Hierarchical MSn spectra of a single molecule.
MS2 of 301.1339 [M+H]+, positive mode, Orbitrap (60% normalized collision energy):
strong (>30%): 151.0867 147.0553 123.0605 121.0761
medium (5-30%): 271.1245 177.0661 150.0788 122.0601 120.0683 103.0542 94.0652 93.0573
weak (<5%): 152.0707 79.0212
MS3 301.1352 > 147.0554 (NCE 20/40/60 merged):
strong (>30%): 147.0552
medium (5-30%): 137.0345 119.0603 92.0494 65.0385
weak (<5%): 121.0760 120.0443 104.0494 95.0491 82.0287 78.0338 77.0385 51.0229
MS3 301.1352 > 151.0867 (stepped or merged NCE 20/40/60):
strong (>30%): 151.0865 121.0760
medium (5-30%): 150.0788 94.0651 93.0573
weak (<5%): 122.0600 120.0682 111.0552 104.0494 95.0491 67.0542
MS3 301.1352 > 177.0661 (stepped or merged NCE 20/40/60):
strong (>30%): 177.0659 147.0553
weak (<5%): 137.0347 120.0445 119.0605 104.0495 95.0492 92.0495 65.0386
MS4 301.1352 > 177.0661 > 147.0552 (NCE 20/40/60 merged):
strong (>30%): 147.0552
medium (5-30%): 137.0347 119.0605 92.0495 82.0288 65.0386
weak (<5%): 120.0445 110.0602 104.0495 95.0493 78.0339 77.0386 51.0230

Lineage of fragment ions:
C17H18FN2O2+ -(C9H11FO)-> C8H7N2O+
C17H18FN2O2+ -(C9H7FO)-> C8H11N2O+
C17H18FN2O2+ -(C8H9F)-> C9H9N2O2+ -(CH2O)-> C8H7N2O+
So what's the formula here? C17H17FN2O2. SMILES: CC(C(=O)Nc1cnc2c(c1)COCC2)c1cccc(F)c1.
